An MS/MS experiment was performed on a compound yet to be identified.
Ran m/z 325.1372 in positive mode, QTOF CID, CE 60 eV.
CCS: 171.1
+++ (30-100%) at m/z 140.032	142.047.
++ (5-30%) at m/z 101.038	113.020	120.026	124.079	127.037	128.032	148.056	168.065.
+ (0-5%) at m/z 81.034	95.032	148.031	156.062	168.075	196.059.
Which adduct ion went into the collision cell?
[M+H]+
Provide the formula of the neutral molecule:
C16H18F2N2O3
Assigned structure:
COCC1(C(=O)NC2CCN(c3c(F)cccc3F)C2=O)CC1
